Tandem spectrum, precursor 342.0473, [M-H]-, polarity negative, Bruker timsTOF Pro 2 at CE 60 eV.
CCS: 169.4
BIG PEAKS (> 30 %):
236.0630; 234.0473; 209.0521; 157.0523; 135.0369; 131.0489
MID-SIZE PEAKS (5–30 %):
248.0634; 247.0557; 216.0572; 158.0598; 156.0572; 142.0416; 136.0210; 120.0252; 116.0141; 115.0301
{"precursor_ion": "C15H9FN5O2S-", "fragments": "157.0523 C8H5N4-; 142.0416 C8H4N3-; 120.0252 C7H3FN-", "formula": "C15H10FN5O2S", "groups": "aniline nitrogen, nitrile, sulfonamide, benzene ring, aryl fluoride", "smiles": "c1(-c2nnc[nH]2)cccc(NS(=O)(=O)c2cccc(F)c2C#N)c1", "name": "2-cyano-3-fluoro-N-[3-(4H-1,2,4-triazol-3-yl)phenyl]benzene-1-sulfonamide"}
